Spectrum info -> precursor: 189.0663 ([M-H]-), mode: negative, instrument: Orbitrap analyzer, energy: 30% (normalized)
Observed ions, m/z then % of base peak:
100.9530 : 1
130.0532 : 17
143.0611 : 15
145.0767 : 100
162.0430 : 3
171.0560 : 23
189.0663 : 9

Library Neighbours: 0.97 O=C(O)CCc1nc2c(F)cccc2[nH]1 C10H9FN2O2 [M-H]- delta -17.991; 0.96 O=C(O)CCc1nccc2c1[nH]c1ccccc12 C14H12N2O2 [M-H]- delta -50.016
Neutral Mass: 190.0742
Formula: C10H10N2O2
Smiles: O=C(O)CCc1nc2ccccc2[nH]1
Name: Procodazole
